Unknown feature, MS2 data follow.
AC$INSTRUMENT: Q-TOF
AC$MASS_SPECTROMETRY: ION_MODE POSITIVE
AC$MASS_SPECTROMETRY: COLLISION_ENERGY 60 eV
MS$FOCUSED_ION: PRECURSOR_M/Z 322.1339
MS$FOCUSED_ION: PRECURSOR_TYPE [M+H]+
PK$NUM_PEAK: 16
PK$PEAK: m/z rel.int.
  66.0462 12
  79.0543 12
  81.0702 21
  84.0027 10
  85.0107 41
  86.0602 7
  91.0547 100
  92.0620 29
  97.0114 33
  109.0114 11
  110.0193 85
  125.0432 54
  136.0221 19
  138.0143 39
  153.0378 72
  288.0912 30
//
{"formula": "C14H19N5O2S", "smiles": "CC(C)c1ccc(C(=O)Nc2ncn(CC(=O)N(C)C)n2)s1"}
